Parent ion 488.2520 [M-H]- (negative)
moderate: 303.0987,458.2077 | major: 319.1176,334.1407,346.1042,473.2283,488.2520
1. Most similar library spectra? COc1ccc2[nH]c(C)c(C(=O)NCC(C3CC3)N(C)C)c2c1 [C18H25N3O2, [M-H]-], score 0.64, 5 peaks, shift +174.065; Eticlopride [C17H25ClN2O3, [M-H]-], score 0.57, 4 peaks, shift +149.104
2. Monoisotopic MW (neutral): 489.2601
3. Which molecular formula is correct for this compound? C25H31N9O2
4. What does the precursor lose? CH3 (a methyl radical) to 473.2283
5. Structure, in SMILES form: c1(NC(=O)C(C)N2CCN(C)CC2)cccc2c(-c3ccnc(Nc4cn(C)nc4OC)n3)c[nH]c12
6. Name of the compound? golidocitinib
7. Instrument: Orbitrap ID-X
8. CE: NCE 45%
